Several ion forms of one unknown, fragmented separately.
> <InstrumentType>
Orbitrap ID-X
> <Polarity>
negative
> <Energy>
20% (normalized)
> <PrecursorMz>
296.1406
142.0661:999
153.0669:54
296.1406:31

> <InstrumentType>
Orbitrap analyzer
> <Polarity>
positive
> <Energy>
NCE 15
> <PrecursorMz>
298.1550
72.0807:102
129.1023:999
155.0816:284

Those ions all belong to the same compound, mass 297.1479 from 296.1406 as [M-H]-; 297.1477 from 298.1550 as [M+H]+.
FORMULA	C17H19N3O2
FRAGMENTS	from the [M+H]+ precursor, 155.0816 C7H11N2O2+; 129.1023 C6H13N2O+; 72.0807 C4H10N+
SMILES	O=C(NCC(=O)N1CCCC1)Nc1ccc2ccccc2c1
